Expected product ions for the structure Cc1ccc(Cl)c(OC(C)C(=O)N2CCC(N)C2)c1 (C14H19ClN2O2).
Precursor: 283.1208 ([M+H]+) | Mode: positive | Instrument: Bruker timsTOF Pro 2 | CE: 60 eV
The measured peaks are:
above 30% of base peak: m/z 85.077 [C4H9N2+] 89.039 [C7H5+] 99.000 [C5H4Cl+] 105.071 [C8H9+] 125.015 [C7H6Cl+]
5-30%: m/z 68.050 [C4H6N+] 70.066 [C4H8N+] 71.060 [C3H7N2+] 77.039 [C6H5+] 79.055 [C6H7+] 82.066 [C5H8N+] 87.092 [C4H11N2+] 91.055 [C7H7+] 96.081 [C6H10N+] 103.055 [C8H7+] 110.061 [C6H8NO+] 113.108 [C6H13N2+] 115.055 [C9H7+] 133.064 [C9H9O+] 134.073
CCS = 162.8
